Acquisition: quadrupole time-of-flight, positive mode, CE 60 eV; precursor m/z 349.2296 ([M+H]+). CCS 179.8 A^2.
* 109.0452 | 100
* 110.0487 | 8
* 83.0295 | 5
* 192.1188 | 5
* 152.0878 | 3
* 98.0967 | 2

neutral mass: 348.2213
formula: C20H29FN2O2
fragments: 192.1188 C12H15FN+, 109.0452 C7H6F+
smiles: c1(CN2CCCC(C(=O)N3CCCC(OC)CC3)C2)cccc(F)c1
